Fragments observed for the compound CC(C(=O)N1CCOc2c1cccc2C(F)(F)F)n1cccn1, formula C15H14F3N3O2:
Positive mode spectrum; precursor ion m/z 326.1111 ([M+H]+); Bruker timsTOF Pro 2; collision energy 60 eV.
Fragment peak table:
(68.0497,15) <C4H6N+>, (69.0449,16) <C3H5N2+>, (78.0339,2) <C5H4N+>, (95.0606,100) <C5H7N2+>, (130.0657,3), (131.0730,3), (133.0264,2) <C6H4F3+>, (161.0847,2), (180.0622,3), (188.0318,3) <C8H5F3NO+>, (200.0677,3) <C10H9F3N+>
CCS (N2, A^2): 168.5
